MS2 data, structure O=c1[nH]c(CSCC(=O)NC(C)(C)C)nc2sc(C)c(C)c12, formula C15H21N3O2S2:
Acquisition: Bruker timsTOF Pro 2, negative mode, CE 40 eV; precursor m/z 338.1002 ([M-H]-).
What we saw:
strong (>30%): 193.0443 [C9H9N2OS-]
medium (5-30%): 205.0440 224.0085 [C9H8N2OS2-]
weak (<5%): 191.0282 [C9H7N2OS-] 304.1122
CCS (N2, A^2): 181.3
